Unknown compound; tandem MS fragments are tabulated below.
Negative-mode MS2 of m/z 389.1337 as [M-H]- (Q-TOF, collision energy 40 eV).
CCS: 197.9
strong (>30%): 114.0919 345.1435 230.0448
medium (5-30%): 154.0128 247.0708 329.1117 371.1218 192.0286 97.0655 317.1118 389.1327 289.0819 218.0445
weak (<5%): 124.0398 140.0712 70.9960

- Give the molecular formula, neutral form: C20H23FN2O3S
- Inferred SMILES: C1Cc2nc(-c3ccc(F)cc3)sc2C(NC(=O)CC(C)(C)CC(=O)O)C1
